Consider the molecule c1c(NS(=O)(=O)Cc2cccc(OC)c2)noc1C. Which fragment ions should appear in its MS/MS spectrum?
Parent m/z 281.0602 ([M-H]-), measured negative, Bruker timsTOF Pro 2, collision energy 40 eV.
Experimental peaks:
63.9634|100%
96.0330|6%
106.0427|58%
121.0659|29%
CCS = 159.7
